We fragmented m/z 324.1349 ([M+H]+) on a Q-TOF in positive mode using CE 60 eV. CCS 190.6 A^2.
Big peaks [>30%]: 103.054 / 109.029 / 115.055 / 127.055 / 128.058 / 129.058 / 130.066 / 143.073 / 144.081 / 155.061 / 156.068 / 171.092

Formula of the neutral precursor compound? C18H17N3O3
Proposed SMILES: Cn1cc(-c2cccc(CNC(=O)c3cc(O)cc(O)c3)c2)cn1
